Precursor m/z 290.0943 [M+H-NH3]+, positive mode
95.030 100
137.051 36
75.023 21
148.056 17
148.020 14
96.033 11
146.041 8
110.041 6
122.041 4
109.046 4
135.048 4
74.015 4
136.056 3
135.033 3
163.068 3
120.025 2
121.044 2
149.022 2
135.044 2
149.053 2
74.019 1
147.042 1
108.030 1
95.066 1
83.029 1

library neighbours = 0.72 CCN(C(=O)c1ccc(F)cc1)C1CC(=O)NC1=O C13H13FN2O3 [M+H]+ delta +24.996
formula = C14H15FN4O3
precursor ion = C14H13FN3O3+
fragments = 148.020 C8H3FNO+, 137.051 C7H6FN2+, 109.046 C7H6F+, 95.030 C6H4F+, 75.023 C6H3+
rdbe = 9
smiles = CN(CC(N)=O)C(=O)CCc1nc(-c2ccc(F)cc2)no1
name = N-(carbamoylmethyl)-3-[3-(4-fluorophenyl)-1,2,4-oxadiazol-5-yl]-N-methylpropanamide
instrument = Bruker timsTOF Pro 2
collision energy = 60 eV
ccs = 165.2
